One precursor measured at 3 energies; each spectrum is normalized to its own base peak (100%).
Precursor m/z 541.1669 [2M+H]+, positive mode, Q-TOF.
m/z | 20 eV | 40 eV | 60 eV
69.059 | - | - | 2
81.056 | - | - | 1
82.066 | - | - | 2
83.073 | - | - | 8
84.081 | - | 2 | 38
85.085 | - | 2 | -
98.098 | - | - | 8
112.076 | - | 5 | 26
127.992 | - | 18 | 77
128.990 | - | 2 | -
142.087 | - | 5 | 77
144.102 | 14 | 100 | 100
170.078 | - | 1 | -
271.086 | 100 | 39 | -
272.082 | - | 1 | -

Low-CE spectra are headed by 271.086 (C10H15N4O3S+); high-CE spectra are headed by 144.102 (C7H14NO2+).
{"fragments": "271.086 C10H15N4O3S+, 144.102 C7H14NO2+, 127.992 C3H2N3OS+, 112.076 C6H10NO+, 84.081 C5H10N+", "formula": "C10H14N4O3S", "smiles": "COC(=O)C1(C)CCN(C(=O)Nc2nncs2)C1", "name": "methyl 3-methyl-1-[(1,3,4-thiadiazol-2-yl)carbamoyl]pyrrolidine-3-carboxylate"}
